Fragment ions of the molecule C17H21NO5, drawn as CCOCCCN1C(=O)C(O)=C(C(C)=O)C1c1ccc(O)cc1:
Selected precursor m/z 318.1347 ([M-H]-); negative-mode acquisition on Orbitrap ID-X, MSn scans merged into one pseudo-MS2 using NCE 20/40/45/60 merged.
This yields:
m/z: 41.003 | relInt: 11
m/z: 93.035 | relInt: 10
m/z: 117.035 | relInt: 37
m/z: 118.042 | relInt: 15
m/z: 119.050 | relInt: 86
m/z: 132.058 | relInt: 7
m/z: 133.066 | relInt: 38
m/z: 145.029 | relInt: 48
m/z: 147.045 | relInt: 16
m/z: 161.060 | relInt: 96
m/z: 216.029 | relInt: 4
m/z: 318.134 | relInt: 100
